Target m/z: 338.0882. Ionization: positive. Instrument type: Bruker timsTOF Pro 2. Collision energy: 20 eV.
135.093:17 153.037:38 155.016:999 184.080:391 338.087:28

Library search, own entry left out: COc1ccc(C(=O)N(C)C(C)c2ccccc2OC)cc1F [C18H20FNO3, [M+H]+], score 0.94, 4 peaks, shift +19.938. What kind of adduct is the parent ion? [M+H]+. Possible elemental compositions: C16H11N5O4 (-0.5 ppm), C10H18F3NO6S (+0.7 ppm), C16H19NO3S2 (+0.9 ppm), C13H15ClF3N3O2 (+1.3 ppm), C14H16N3O5P (-5.4 ppm); 80 CHNOPSFCl formulas within 10 ppm. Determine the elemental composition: C16H19NO3S2. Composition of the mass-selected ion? C16H20NO3S2+. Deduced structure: c1cc(S(C)=O)ccc1CN(C)Cc1cc(C(=O)O)sc1C.
